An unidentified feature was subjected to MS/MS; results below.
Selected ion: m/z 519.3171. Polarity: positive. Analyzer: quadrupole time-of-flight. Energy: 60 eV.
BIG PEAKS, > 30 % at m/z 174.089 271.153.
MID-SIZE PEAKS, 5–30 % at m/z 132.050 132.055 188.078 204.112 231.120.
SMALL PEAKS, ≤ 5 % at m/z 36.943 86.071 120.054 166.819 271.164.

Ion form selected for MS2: [2M+Na]+
Q: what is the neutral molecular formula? C13H20N4O
Structure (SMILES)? OC1(Cc2nncn2C)CCCN(CC#CC)C1
